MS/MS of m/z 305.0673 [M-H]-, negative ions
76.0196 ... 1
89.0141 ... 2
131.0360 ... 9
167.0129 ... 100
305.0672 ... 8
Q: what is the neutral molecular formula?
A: C11H11ClN8O
Q: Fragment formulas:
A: 167.0129 C6H4ClN4-; 131.0360 C6H3N4-
Q: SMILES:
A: Cn1cnnc1CNC(=O)Nc1nc2cc(Cl)ccn2n1
Q: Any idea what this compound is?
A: 1-{7-chloro-[1,2,4]triazolo[1,5-a]pyridin-2-yl}-3-[(4-methyl-4H-1,2,4-triazol-3-yl)methyl]urea
Q: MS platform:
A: Bruker timsTOF Pro 2
Q: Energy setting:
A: stepped 20/40/60 eV
Q: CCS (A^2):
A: 173.6
